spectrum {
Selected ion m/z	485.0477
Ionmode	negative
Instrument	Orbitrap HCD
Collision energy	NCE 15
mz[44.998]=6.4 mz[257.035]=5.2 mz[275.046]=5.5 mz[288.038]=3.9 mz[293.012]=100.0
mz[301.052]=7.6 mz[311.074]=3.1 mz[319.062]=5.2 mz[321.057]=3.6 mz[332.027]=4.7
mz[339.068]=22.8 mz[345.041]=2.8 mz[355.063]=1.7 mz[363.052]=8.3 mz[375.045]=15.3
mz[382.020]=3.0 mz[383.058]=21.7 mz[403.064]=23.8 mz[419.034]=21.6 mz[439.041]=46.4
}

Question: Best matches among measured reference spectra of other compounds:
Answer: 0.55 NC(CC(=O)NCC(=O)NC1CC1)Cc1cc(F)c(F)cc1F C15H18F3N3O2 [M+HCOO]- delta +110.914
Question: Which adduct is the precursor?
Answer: [M+HCOO]-
Question: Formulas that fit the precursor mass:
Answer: C18H12ClF3N4O4 (-1.0 ppm), C16H15Cl2FN8S (-1.5 ppm), C21H14ClFN4O2S (-3.4 ppm), C14H23Cl2FO8S (+4.6 ppm); 184 CHNOPSFCl formulas within 5 ppm
Question: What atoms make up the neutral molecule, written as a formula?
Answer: C18H12ClF3N4O4
Question: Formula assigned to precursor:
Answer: C19H13ClF3N4O6-
Question: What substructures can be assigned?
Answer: carboxylic acid; alcohol; aniline nitrogen; benzene ring; pyridine; aryl fluoride; aryl chloride
Question: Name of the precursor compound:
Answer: Delafloxacin
Question: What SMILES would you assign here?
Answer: Nc1nc(-n2cc(C(=O)O)c(=O)c3cc(F)c(N4CC(O)C4)c(Cl)c32)c(F)cc1F
